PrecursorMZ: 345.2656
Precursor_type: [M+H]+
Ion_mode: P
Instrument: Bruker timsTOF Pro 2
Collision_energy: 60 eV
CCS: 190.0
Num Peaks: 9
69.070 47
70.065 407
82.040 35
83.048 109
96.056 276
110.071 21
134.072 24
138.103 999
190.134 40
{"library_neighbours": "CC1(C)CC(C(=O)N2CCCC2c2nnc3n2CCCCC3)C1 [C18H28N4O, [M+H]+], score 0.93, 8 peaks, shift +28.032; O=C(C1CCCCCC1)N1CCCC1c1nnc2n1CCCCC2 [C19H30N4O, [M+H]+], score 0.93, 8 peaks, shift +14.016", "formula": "C20H32N4O", "diagnostic_ions": "70.065 = pyrrolinium (proline/pyrrolidine immonium)", "smiles": "O=C(CC1CCCCCC1)N1CCCC1c1nnc2n1CCCCC2"}
